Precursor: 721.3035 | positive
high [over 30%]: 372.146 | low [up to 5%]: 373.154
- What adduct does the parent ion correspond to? [2M+Na]+
- Provide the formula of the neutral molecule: C18H24ClN3O2
- MS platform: Bruker timsTOF Pro 2
- Energy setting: stepped 20/40/60 eV
- CCS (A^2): 260.5
